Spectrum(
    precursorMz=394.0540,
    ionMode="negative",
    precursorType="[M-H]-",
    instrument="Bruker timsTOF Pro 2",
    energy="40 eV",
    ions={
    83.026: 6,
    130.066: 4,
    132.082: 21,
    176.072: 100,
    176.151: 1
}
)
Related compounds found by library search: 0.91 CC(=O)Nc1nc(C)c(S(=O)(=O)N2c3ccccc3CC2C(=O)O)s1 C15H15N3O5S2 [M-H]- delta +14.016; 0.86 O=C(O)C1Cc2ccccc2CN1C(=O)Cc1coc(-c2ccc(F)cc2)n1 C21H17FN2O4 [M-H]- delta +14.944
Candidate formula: C16H17N3O5S2
Formula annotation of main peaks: 176.072 C10H10NO2-; 132.082 C9H10N-; 130.066 C9H8N-
What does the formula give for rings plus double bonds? 10
SMILES: CC(=O)Nc1nc(C)c(S(=O)(=O)N2CCCc3cc(C(=O)O)ccc32)s1
